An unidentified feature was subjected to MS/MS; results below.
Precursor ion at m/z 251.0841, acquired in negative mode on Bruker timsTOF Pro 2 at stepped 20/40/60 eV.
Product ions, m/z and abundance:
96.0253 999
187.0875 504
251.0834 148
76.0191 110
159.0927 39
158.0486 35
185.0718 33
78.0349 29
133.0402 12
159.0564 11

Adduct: [M-H]-
Formula: C12H13FN2O3
Name: 1-(3-fluoropyridine-4-carbonyl)piperidine-2-carboxylic acid
Smiles: O=C(O)C1CCCCN1C(=O)c1ccncc1F
